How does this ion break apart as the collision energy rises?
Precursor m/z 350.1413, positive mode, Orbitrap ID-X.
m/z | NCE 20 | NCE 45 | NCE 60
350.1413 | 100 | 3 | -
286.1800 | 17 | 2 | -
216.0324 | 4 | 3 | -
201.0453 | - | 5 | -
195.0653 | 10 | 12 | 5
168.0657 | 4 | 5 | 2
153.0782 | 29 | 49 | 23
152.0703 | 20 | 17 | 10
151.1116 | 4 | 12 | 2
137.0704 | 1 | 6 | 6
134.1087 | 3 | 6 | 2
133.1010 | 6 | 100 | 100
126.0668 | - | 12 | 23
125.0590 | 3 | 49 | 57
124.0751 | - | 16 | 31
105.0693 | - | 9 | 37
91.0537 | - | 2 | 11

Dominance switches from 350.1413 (C18H24NO4S+) to 133.1010 (C10H13+) across the collision energy range.
Identify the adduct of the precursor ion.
[M+H]+
Annotate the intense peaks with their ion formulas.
153.0782 C8H11NO2+; 152.0703 C8H10NO2+; 133.1010 C10H13+; 125.0590 C7H9O2+; 124.0751 C7H10NO+; 91.0537 C7H7+
Assigned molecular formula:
C18H23NO4S
Identify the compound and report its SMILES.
COc1cc(NS(=O)(=O)c2c(C)c(C)cc(C)c2C)cc(OC)c1
